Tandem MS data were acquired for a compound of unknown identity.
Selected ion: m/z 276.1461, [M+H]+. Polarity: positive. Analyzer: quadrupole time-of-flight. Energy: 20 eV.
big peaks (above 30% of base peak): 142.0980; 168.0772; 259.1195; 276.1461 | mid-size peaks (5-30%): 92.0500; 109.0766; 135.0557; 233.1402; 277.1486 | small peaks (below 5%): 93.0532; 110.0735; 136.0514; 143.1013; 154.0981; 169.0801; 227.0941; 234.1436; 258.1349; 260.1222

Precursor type [M+H]+; M(neutral) = 276.1461 - 1.0073 = 275.1388 Da.
Within 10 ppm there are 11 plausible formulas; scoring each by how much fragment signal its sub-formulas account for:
C10H18FN5O3 -2.0 ppm, 51%
C13H17N5O2 +2.2 ppm, 86%
C11H22N3O3P -3.8 ppm, 53%
C13H25NOS2 +3.9 ppm, 30%
C8H18ClN9 +5.3 ppm, 27%
best_formula=C13H17N5O2 ppm_error=+2.2 rdbe=8
Fragments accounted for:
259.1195 C13H15N4O2+, loss of ammonia (H3N)
168.0772 C7H10N3O2+, loss of C6H8N2
142.0980 C6H12N3O+, loss of C7H6N2O
135.0557 C7H7N2O+, loss of C6H11N3O
110.0735 C5H8N3+, loss of C8H10N2O2
109.0766 C6H9N2+, loss of C7H9N3O2
92.0500 C6H6N+, loss of C7H12N4O2
The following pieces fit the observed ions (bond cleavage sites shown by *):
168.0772 *C(=O)Nc1ccn(CCOC)n1
142.0980 *Nc1ccn(CCOC)n1
135.0557 *C(=O)NCc1cccnc1
110.0735 *CCn1ccc(N*)n1
All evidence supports C13H17N5O2 with the connectivity c1cncc(CNC(=O)Nc2ccn(CCOC)n2)c1.
